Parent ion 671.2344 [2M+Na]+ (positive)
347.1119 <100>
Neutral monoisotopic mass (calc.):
324.1222
Molecular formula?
C17H16N4O3
Interpreted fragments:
347.1119 C17H16N4NaO3+
Instrument:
Bruker timsTOF Pro 2
Energy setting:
20 eV
Collision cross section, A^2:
251.1
